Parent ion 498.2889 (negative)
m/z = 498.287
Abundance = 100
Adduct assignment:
[M-H]-
Formulas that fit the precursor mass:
C21H46ClN5O4S (+0.5 ppm), C26H45NO6S (-1.2 ppm), C18H43FN9O2PS (-4.1 ppm), C22H41N7O4S (+4.2 ppm); 53 CHNOPSFCl formulas within 5 ppm
Give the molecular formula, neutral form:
C26H45NO6S
Q: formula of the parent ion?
C26H44NO6S-
MS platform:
Orbitrap ID-X
CE:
NCE 20%
